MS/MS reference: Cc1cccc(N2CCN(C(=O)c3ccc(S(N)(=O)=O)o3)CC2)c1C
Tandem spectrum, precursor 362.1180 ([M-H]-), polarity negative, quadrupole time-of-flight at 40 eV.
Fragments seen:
m/z 77.9661 (1000) (NO2S-)
m/z 120.0812 (26) (C8H10N-)
m/z 136.0394 (88) (C7H6NO2-)
m/z 146.0972 (39) (C10H12N-)
m/z 189.1403 (28) (C12H17N2-)
m/z 214.0881 (25)
m/z 215.1171 (21)
m/z 241.1356 (64) (C15H17N2O-)
m/z 255.1490 (60) (C16H19N2O-)
m/z 283.1457 (498) (C17H19N2O2-)
m/z 362.1199 (810) (C17H20N3O4S-)
